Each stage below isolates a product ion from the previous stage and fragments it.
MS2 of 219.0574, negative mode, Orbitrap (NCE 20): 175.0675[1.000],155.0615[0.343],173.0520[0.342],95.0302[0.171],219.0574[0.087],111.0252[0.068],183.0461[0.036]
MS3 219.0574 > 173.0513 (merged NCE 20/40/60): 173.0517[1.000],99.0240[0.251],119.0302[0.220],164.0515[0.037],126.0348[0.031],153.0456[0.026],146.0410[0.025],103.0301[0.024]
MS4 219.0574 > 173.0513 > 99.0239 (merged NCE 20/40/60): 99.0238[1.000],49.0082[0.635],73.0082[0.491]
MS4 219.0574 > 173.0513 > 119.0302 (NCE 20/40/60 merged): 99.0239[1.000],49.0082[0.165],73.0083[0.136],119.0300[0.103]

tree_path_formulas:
C11H8FN2O2- -(CH2O2)-> C10H6FN2- -(C2H2N2)-> C8H4F-
Adduct	[M-H]-
Formula	C11H9FN2O2
Smiles	Cn1cncc1-c1cc(F)ccc1C(=O)O
